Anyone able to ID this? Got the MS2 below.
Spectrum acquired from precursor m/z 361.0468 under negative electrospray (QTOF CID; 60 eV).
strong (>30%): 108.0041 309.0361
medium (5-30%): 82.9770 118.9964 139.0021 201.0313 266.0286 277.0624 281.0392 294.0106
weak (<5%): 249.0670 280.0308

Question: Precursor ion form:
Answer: [M-H]-
Question: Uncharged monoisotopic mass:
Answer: 362.0537
Question: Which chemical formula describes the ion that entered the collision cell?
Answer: C17H11F2N2O3S-
Question: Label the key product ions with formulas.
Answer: 309.0361 C16H9N2O3S-, 266.0286 C15H8NO2S-, 108.0041 C6H4S-
Question: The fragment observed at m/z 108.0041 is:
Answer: C6H4S-
Question: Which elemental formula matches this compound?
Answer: C17H12F2N2O3S
Question: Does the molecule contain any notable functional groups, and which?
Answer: amide; imide; thioether; benzene ring
Question: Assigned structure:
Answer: CN1C(=O)c2ccc(NC(=O)c3ccc(SC(F)F)cc3)cc2C1=O
